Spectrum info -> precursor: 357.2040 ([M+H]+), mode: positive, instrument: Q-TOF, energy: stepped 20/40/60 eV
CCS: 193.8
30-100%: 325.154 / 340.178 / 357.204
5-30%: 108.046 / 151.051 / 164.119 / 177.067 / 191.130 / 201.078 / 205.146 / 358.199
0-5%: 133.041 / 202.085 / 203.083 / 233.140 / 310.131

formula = C18H24N6O2
neutral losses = H3N (ammonia) to 340.178
smiles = CC1c2nnc(C3CCCC3)n2CCN1C(=O)c1cc(C(N)=O)cn1C
